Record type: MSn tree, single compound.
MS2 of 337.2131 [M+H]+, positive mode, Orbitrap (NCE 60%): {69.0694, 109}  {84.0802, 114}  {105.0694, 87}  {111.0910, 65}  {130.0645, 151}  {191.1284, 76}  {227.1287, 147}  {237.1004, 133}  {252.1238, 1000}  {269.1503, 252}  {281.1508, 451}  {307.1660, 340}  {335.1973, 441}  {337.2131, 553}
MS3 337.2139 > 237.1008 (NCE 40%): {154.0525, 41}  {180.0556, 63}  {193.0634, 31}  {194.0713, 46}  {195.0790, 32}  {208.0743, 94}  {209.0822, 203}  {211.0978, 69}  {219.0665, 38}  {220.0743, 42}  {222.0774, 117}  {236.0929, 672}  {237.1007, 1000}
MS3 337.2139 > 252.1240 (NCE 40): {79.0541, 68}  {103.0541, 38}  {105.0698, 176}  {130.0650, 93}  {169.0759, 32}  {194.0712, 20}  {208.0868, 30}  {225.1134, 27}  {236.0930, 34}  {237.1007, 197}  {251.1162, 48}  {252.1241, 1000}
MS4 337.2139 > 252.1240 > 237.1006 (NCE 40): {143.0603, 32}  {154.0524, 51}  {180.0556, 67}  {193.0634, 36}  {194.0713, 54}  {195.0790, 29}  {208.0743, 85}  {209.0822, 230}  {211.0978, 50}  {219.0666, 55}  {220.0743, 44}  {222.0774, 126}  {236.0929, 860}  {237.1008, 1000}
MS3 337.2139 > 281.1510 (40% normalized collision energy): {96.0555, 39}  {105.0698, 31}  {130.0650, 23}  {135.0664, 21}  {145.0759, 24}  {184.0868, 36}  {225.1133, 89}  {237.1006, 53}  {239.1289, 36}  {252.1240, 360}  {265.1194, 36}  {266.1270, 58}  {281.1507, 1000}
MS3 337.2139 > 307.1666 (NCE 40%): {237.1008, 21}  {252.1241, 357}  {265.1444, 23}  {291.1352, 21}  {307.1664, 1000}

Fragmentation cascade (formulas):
C19H25N6+ -(C6H14N)-> C13H11N5+
C19H25N6+ -(C5H11N)-> C14H14N5+ -(CH3)-> C13H11N5+
C19H25N6+ -(C4H8)-> C15H17N6+
C19H25N6+ -(C2H6)-> C17H19N6+
formula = C19H24N6
smiles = Cc1ccc(Nc2nc(N3CCCCC3)nc3c2cnn3C)c(C)c1
